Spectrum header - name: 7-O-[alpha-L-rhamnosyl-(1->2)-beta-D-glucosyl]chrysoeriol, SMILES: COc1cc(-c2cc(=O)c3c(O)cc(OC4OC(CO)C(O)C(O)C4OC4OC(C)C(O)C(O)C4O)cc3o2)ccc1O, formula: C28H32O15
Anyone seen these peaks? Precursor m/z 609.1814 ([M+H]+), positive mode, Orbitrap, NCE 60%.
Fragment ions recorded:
> 30 % | 301.071 286.047
5–30 % | 258.052
